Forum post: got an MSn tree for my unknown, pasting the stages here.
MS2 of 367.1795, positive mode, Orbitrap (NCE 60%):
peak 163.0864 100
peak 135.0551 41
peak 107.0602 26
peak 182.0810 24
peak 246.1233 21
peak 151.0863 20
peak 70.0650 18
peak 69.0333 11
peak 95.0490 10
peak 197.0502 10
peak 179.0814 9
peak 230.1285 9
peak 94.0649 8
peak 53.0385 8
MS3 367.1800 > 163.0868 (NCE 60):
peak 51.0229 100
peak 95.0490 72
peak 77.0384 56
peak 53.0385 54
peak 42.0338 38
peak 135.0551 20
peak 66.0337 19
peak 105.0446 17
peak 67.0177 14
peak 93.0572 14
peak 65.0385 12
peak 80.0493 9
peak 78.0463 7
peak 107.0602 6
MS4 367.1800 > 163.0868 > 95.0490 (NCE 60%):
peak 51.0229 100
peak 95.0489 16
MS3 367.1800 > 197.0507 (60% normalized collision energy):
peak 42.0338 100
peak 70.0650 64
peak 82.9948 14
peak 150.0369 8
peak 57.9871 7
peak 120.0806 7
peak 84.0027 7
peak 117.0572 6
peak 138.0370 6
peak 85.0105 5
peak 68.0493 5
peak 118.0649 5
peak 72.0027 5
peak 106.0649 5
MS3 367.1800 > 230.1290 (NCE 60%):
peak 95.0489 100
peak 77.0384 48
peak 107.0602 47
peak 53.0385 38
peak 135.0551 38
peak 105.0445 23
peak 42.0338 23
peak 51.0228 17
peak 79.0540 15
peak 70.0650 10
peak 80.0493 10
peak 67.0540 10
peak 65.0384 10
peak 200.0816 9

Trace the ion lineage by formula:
C17H27N4O3S+ -(C8H16N3O)-> C9H11NO2S+
C17H27N4O3S+ -(C4H11NO2S)-> C13H16N3O+
Adduct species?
[M+H]+
Formula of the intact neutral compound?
C17H26N4O3S
Can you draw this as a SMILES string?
CCn1c(C)c(-c2nc(C3CC3)no2)c(S(=O)(=O)NCC(C)C)c1C
Name:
4-(3-CYCLOPROPYL-1,2,4-OXADIAZOL-5-YL)-1-ETHYL-2,5-DIMETHYL-N-(2-METHYLPROPYL)-1H-PYRROLE-3-SULFONAMIDE
